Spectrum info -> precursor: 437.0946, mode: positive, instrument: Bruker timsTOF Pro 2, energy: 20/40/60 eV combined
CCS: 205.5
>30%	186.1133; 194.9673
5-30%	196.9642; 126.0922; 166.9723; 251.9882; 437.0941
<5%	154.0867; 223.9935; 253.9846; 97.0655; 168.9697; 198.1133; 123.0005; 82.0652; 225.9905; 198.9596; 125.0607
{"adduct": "[M+H]+", "formula": "C20H21ClN2O5S", "smiles": "COC(=O)C12CCOCC1CN(C(=O)CNC(=O)c1sc3ccccc3c1Cl)C2"}
